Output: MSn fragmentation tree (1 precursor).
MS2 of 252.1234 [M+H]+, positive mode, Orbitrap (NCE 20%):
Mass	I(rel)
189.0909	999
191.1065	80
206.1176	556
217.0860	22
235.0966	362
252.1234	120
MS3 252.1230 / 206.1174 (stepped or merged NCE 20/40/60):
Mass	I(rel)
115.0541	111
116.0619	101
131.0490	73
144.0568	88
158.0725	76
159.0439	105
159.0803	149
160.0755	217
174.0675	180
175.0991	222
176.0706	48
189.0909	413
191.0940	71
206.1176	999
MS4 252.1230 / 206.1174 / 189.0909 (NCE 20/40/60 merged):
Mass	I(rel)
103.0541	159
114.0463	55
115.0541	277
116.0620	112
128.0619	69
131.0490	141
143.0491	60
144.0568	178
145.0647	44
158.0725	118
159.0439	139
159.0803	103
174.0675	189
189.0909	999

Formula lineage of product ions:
C13H18NO4+, minus CH2O2 gives C12H16NO2+, minus H3N gives C12H13O2+
Question: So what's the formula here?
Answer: C13H17NO4
Question: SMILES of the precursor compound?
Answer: COc1ccc(OC)c2c1CCC(N)(C(=O)O)C2
